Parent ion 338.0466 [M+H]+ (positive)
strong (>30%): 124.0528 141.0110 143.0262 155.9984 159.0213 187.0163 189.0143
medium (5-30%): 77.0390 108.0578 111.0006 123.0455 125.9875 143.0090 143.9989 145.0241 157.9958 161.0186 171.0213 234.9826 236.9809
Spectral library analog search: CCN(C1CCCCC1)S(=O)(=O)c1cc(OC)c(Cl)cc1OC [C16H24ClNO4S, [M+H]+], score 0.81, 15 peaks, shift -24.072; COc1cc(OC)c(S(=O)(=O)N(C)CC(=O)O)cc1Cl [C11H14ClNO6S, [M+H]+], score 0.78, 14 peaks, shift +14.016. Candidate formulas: C10H10ClF2N5O4 (+1.1 ppm), C12H16ClNO6S (+1.9 ppm), C8H7ClF3N9O (-6.2 ppm); 105 CHNOPSFCl formulas within 10 ppm. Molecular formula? C12H16ClNO6S. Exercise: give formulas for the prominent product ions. 159.0213 C7H8ClO2+; 143.0262 C7H8ClO+; 141.0110 C7H6ClO+. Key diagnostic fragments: 77.0390 = phenyl. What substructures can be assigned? carboxylic acid, methoxy, sulfonamide, benzene ring, aryl chloride. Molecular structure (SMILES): COc1cc(OC)c(S(=O)(=O)N(C)CCC(=O)O)cc1Cl. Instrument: Bruker timsTOF Pro 2. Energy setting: 40 eV. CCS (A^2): 168.6.
